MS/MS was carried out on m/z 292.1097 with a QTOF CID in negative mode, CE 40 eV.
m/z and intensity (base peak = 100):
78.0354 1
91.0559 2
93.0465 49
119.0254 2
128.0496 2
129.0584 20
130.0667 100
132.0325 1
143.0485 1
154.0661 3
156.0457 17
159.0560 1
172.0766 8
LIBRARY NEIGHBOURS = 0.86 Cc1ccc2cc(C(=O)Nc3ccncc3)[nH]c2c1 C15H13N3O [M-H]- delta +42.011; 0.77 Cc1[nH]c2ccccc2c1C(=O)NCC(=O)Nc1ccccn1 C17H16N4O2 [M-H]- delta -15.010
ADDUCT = [M-H]-
FORMULA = C17H15N3O2
FRAGMENTS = 130.0667 C9H8N-, 129.0584 C9H7N-, 93.0465 C5H5N2-
NAME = 5-methyl-3-(2-methylphenyl)-N-(pyridin-4-yl)-1,2-oxazole-4-carboxamide
SMILES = Cc1ccccc1-c1noc(C)c1C(=O)Nc1ccncc1
